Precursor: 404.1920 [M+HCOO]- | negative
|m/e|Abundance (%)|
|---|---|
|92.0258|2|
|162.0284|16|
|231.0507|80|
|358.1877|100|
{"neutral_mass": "359.1933", "formula": "C16H24F3N5O", "smiles": "C1CCN(C(=O)NCCNc2nccc(C(F)(F)F)n2)CCC1(C)C", "instrument": "Bruker timsTOF Pro 2", "collision_energy": "stepped 20/40/60 eV", "ccs": "193.4"}
